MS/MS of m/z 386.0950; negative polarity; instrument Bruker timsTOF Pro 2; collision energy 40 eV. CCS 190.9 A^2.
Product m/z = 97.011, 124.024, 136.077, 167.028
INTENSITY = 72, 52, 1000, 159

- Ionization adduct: [M+HCOO]-
- What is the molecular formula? C15H20ClN3O2S
- Annotation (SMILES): O=C1CC2(NC(=O)NCCc3ccc(Cl)s3)CCCCC2N1
